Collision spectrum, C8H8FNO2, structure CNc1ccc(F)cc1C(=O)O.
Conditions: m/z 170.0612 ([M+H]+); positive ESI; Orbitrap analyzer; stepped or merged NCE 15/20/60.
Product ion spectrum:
[75.023,3] = C6H3+
[77.038,2] = C6H5+
[83.029,4]
[95.049,7] = C6H7O+
[96.037,15] = C6H5F+
[97.045,11] = C6H6F+
[107.029,9] = C7H4F+
[109.045,5] = C7H6F+
[113.040,7] = C6H6FO+
[124.056,9] = C7H7FN+
[134.040,7] = C8H5FN+
[152.050,100] = C8H7FNO+
[170.061,17] = C8H9FNO2+
